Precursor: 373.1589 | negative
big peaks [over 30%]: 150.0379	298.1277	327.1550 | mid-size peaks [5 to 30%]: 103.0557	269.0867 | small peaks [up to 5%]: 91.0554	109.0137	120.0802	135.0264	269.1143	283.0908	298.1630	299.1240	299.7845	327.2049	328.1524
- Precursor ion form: [M+HCOO]-
- Exact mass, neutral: 328.1609
- Formulas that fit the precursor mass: C19H24N2OS (-0.7 ppm), C13H26F2N2O3S (-7.7 ppm), C11H25FN4O4S (+8.1 ppm); 43 CHNOPSFCl formulas within 10 ppm
- Molecular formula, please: C19H24N2OS
- Fragment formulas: 327.1550 C19H23N2OS-; 298.1277 C18H20NOS-; 150.0379 C8H8NS-
- Neutral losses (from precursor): CH2O2 (formic acid from the adduct) to 327.1550
- Give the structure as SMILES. c1cc(C(C)NC(=O)C(CN)c2ccccc2)ccc1SCC
- Which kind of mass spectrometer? Bruker timsTOF Pro 2
- CE: stepped 20/40/60 eV
- CCS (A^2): 195.3
